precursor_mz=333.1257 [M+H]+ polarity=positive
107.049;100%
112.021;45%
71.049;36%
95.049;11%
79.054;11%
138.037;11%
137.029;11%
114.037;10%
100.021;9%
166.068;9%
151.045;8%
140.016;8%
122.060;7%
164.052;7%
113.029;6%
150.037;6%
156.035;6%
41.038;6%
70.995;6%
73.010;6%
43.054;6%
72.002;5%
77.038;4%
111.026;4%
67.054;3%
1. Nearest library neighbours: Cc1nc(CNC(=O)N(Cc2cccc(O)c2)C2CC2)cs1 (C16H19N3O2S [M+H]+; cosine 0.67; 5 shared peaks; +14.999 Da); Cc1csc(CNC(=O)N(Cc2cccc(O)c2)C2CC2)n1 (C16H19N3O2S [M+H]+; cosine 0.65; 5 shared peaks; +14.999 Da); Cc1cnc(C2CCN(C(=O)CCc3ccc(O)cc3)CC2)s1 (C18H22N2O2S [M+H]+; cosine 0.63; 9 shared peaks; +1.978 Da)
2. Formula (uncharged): C17H20N2O3S
3. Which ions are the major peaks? 112.021 C5H6NS+, 107.049 C7H7O+, 71.049 C4H7O+
4. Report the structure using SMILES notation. n1c(C2CCCOC2)sc(C(=O)NCc2cccc(O)c2)c1C
5. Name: N-[(3-hydroxyphenyl)methyl]-4-methyl-2-(oxan-3-yl)-1,3-thiazole-5-carboxamide
6. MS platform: Orbitrap ID-X
7. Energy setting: NCE 60
